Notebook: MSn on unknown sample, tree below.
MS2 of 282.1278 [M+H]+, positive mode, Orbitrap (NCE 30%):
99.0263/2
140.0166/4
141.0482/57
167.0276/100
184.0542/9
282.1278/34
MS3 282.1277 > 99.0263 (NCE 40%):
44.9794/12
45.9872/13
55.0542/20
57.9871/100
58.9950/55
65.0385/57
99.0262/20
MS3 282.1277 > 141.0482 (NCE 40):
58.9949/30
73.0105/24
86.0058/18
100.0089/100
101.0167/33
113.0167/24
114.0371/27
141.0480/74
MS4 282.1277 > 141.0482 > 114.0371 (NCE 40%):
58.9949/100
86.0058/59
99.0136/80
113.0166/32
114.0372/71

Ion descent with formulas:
C13H20N3O2S+ -(C7H11NO2)-> C6H9N2S+ -(CHN)-> C5H8NS+
- Predicted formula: C13H19N3O2S
- Proposed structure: CC(NC(=O)c1cnc(NC2CC2)s1)C1CCOC1
